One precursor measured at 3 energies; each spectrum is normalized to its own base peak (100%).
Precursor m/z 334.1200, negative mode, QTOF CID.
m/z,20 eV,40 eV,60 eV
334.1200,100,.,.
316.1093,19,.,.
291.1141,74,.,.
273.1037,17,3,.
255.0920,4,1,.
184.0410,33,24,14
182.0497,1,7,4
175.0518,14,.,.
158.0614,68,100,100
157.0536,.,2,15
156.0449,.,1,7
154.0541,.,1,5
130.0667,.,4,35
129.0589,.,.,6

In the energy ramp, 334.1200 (C19H16N3O3-) starts as the base peak and 158.0614 (C10H8NO-) ends as it.
How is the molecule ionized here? [M-H]-
MS2 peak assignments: 316.1093 C19H14N3O2-, 291.1141 C18H15N2O2-, 273.1037 C18H13N2O-, 184.0410 C11H6NO2-, 175.0518 C9H7N2O2-, 158.0614 C10H8NO-, 157.0536 C10H7NO-, 130.0667 C9H8N-
Provide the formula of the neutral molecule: C19H17N3O3
Structure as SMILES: NC(=O)C(NC(=O)Cc1cc2ccccc2[nH]c1=O)c1ccccc1
